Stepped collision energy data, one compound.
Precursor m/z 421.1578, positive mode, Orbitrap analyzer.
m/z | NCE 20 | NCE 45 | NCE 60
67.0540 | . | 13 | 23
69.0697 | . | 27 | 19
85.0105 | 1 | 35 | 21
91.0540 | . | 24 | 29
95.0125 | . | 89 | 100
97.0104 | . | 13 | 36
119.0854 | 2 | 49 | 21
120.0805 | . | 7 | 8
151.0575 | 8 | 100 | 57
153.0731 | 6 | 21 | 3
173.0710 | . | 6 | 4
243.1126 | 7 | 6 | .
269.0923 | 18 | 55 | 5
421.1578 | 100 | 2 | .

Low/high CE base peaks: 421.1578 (C24H25N2O3S+) / 95.0125 (C5H3O2+).
ADDUCT	[M+H]+
FRAGMENTS	269.0923 C15H13N2O3+, 153.0731 C9H13S+, 151.0575 C9H11S+, 119.0854 C9H11+, 97.0104 C5H5S+, 95.0125 C5H3O2+, 91.0540 C7H7+, 85.0105 C4H5S+
FORMULA	C24H24N2O3S
SMILES	O=C(c1ccco1)N1CCc2ccc(NC(=O)C3(c4cccs4)CCCC3)cc2C1
